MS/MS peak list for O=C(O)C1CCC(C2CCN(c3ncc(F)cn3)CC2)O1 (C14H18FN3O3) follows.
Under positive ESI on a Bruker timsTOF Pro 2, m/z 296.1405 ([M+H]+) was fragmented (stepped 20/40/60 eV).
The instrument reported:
- >30%: 126.047 296.142
- 5-30%: 97.020 99.036 124.031 140.062 152.062 250.136
- <5%: 91.055 114.047 178.078
